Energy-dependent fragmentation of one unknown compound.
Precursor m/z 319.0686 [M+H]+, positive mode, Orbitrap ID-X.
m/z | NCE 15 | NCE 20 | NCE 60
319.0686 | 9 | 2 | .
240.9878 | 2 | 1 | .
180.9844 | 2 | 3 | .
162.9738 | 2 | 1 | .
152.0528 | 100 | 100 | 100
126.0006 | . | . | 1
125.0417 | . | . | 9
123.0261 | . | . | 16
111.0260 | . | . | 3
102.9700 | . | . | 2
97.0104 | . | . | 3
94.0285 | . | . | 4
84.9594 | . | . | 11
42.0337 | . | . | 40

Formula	C14H14N4OS2
Smiles	Cc1cc(=O)n2nc(CN3CCc4sccc4C3)sc2n1
